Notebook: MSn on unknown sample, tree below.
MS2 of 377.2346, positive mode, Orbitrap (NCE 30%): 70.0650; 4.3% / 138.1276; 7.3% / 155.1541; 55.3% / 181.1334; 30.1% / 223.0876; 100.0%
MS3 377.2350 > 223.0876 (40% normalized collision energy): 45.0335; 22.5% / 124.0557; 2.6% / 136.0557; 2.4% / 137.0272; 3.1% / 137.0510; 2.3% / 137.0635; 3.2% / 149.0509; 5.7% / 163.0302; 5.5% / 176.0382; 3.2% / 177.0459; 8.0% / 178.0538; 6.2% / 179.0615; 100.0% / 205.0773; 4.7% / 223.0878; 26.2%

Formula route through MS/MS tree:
C20H30FN4O2+ -(C9H18N2)-> C11H12FN2O2+
ADDUCT	[M+H]+
FORMULA	C20H29FN4O2
SMILES	O=C(Nc1cc(F)cc(N2CCOCC2)c1)N1CCC(C2CCCN2)CC1
